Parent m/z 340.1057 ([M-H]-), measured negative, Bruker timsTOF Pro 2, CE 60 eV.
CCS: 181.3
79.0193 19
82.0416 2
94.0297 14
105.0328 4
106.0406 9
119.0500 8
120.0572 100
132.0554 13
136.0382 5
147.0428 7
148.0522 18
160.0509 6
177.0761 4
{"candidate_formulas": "C16H21ClFN3S (+0.3 ppm), C9H20F4N3O4P (+0.6 ppm), C16H15N5O4 (+1.7 ppm), C13H22ClF2N3OS (-3.1 ppm), C10H19F4NO7 (+9.4 ppm); 60 CHNOPSFCl formulas within 10 ppm", "formula": "C16H15N5O4", "groups": "amide, nitro, benzene ring, furan", "smiles": "Cc1cc([N+](=O)[O-])ccc1C(=O)NCCc1nnc(-c2ccco2)[nH]1"}
